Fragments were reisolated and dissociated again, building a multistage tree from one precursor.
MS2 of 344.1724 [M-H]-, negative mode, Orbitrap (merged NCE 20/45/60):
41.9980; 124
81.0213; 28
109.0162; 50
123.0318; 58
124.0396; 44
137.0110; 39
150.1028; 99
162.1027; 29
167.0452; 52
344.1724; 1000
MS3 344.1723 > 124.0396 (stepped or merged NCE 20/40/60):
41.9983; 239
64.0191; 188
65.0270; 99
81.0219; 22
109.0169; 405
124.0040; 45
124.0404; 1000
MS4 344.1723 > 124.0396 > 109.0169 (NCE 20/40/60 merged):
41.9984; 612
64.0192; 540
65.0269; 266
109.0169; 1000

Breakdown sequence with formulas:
C17H22N5O3- -(C11H16N4O)-> C6H6NO2- -(CH3)-> C5H3NO2-
Molecular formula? C17H23N5O3
Structural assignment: C1CC(c2n[nH]c(CC)n2)CCN1C(=O)c1ccc(OC)nc1OC
Substance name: 3-[4-(5-ETHYL-4H-1,2,4-TRIAZOL-3-YL)PIPERIDINE-1-CARBONYL]-2,6-DIMETHOXYPYRIDINE
